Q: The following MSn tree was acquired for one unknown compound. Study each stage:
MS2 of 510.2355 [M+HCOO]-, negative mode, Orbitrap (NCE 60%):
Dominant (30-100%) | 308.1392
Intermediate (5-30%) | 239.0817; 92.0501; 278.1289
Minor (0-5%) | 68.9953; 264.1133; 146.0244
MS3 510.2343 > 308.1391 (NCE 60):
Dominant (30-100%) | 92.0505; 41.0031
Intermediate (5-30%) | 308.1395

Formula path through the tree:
C26H32N5O6- -(C8H14N2O4)-> C18H18N3O2-
Formula: C25H31N5O4
Smiles: O=C(NCCN1CCOCC1)Nc1ccc(C(=O)C=Cc2cccc(N3CCOCC3)n2)cc1
